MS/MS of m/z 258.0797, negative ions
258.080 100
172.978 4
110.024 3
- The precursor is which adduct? [M-H]-
- Formulas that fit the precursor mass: C9H19F2NOS2 (-2.5 ppm), C14H14ClN3 (-2.5 ppm), C11H17NO4S (-3.3 ppm), C9H11F2N5O2 (-4.3 ppm), C15H9N5 (+4.6 ppm); 9 CHNOPSFCl formulas within 5 ppm
- What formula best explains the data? C11H17NO4S
- Annotated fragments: 172.978 C5H3NO4S-
- Anyone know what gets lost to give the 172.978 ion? C6H13
- Functional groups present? amide, sulfonamide, furan
- Give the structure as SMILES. CCC(CC)CS(=O)(=O)NC(=O)c1ccco1
- Which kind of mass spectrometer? Orbitrap ID-X
- Which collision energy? NCE 20
